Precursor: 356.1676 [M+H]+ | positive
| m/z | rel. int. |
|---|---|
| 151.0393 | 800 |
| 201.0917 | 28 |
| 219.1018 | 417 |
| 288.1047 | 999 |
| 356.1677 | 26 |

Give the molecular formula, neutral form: C18H23F2NO4. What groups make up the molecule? amide; methoxy; benzene ring. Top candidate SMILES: COc1ccc(C(=O)N2CCOCC(F)(F)C2)c(OC2CCCC2)c1. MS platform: Bruker timsTOF Pro 2. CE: 20 eV. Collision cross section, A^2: 259.2.
